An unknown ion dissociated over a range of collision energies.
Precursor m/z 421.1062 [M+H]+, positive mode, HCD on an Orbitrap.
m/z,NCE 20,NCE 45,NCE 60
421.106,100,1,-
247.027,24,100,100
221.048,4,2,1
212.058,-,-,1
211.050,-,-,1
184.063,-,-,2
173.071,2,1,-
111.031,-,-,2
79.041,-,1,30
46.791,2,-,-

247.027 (C12H8ClN2O2+) becomes the base peak at high energy, while 421.106 (C22H18ClN4O3+) holds that role at low energy.
Fragments: 247.027 C12H8ClN2O2+; 79.041 C5H5N+
Formula: C22H17ClN4O3
Smiles: Cn1nc(CC(=O)Nc2ccc(Oc3ccncc3)c(Cl)c2)c2ccccc2c1=O
